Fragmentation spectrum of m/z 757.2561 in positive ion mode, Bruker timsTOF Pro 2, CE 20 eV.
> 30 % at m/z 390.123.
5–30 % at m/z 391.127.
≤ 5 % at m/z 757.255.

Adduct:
[2M+Na]+
Determine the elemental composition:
C20H18FN3O3
Give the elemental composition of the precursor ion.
C40H36F2N6NaO6+
Write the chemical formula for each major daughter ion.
390.123 C20H18FN3NaO3+
